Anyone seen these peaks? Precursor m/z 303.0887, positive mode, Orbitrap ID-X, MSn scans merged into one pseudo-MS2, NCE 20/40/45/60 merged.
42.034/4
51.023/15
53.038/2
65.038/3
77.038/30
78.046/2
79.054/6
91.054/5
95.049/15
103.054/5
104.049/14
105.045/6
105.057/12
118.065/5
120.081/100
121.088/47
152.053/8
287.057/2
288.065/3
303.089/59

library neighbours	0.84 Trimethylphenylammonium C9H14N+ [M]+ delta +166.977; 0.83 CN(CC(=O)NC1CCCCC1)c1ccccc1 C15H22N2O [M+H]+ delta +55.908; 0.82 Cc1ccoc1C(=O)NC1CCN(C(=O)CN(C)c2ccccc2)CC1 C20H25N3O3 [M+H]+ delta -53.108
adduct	[M+H]+
candidate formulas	C12H13F3N4S (+0.4 ppm), C8H19ClN4O4S (-0.4 ppm), C7H17ClFN6O2P (-3.0 ppm), C11H12F2N4O4 (-4.1 ppm); 27 CHNOPSFCl formulas within 5 ppm
formula	C12H13F3N4S
fragments	120.081 C8H10N+; 104.049 C7H6N+; 77.038 C6H5+
smiles	n1c(C(F)(F)F)n(-c2cccc(N(C)C)c2)c(=S)n1C
